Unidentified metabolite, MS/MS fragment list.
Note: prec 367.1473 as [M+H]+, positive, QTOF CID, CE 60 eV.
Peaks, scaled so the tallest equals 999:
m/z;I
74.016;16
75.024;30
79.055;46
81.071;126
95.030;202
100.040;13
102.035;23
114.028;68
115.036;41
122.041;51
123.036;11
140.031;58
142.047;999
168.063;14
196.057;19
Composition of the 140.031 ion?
C7H4F2N+
The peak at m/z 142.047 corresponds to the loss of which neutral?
C11H15NO4
Molecular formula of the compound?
C18H20F2N2O4
Functional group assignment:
carboxylic acid; amide; lactam; benzene ring; aryl fluoride
Best-matching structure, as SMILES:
O=C(O)C1CCC(NC(=O)C2CC(=O)N(c3ccc(F)cc3F)C2)CC1
